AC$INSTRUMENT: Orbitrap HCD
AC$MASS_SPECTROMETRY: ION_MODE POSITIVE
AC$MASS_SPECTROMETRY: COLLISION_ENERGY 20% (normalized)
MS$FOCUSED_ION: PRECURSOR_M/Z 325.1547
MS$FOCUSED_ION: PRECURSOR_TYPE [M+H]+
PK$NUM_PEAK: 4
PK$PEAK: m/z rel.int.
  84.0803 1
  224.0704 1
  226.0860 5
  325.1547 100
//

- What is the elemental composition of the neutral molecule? C19H20N2O3
- Key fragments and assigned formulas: 226.0860 C14H12NO2+
- Functional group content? amide, alcohol, benzene ring, pyridine, pyrrolidine
- Translate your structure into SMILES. C1Cc2cc(-c3cncc(C(=O)N4CCCC4CO)c3)ccc2O1
